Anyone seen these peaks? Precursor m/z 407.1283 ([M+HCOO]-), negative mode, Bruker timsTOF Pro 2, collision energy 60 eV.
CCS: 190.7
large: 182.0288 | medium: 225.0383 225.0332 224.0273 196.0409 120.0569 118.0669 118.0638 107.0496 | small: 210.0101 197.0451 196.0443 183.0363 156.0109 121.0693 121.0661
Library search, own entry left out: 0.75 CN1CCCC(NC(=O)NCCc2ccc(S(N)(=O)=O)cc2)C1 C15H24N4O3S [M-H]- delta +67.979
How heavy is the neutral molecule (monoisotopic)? 362.1300
Possible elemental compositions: C12H21F3N2O7 (0.0 ppm), C18H22N2O4S (+0.2 ppm), C15H23FN2O5S (-3.0 ppm), C20H23ClO4 (+4.4 ppm), C15H23ClF4O3 (+8.0 ppm); 101 CHNOPSFCl formulas within 10 ppm
Formula: C18H22N2O4S
Elemental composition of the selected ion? C19H23N2O6S-
Resolved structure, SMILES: COc1cc(CC(=O)NC(C)c2cccc(S(N)(=O)=O)c2)ccc1C
